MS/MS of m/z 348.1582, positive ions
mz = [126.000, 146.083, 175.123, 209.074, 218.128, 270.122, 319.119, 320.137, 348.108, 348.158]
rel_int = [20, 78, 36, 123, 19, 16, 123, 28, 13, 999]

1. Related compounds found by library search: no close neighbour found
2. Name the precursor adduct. [M+H]+
3. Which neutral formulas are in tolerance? C16H22N5O2P (-0.5 ppm), C12H27F2N3O2S2 (-1.0 ppm), C17H22ClN5O (-1.0 ppm), C18H17N7O (+4.2 ppm); 30 CHNOPSFCl formulas within 5 ppm
4. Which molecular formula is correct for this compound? C17H22ClN5O
5. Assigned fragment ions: 319.119 C15H18ClN5O+, 175.123 C11H15N2+, 146.083 C9H10N2+
6. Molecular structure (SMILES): c1(N(CC)CC)ccc(C=NNC(=O)c2c(Cl)c(C)nn2C)cc1
7. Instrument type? Orbitrap ID-X
8. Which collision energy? 20% (normalized)
